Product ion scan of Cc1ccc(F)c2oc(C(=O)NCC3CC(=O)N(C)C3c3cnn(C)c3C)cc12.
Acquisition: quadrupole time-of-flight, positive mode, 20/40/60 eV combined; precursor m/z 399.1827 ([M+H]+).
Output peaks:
110.061: 86; 118.066: 7; 135.092: 15 (C8H11N2+); 147.092: 24 (C9H11N2+); 149.108: 12; 175.087: 25; 194.129: 15 (C10H16N3O+); 206.130: 100
